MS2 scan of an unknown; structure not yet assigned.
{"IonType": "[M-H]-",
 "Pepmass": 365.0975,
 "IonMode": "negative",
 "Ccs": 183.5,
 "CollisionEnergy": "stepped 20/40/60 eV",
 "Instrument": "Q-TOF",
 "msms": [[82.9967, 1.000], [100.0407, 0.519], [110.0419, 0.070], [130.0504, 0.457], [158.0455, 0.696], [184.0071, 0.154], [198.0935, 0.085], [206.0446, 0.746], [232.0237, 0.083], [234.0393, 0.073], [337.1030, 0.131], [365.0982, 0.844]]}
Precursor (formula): C17H18FN2O4S-. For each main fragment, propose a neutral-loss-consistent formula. 206.0446 C11H9FNS-, 158.0455 C6H8NO4-, 100.0407 C4H6NO2-. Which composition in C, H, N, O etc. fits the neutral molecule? C17H19FN2O4S. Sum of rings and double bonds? 9. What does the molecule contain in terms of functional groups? amide, alcohol, benzene ring, thiophene, aryl fluoride. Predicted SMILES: CC(CO)(CO)NC(=O)C(=O)N(Cc1cccs1)c1ccc(F)cc1.
